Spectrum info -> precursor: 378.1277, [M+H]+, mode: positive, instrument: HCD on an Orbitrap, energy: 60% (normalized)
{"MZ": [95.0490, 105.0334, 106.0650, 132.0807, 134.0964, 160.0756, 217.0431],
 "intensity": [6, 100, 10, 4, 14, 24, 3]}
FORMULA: C21H19N3O2S
SMILES: O=C(Nc1nc(CC(=O)N2CCCc3ccccc32)cs1)c1ccccc1
